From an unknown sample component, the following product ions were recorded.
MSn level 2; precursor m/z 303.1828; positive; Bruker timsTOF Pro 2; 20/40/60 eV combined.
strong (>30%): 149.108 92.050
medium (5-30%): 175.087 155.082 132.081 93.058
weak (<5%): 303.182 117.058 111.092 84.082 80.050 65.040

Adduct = [M+H]+
Formula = C16H22N4O2
Name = 3-cyclopropyl-1-(2-oxoazepan-3-yl)-3-[(pyridin-2-yl)methyl]urea
Smiles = O=C1NCCCCC1NC(=O)N(Cc1ccccn1)C1CC1
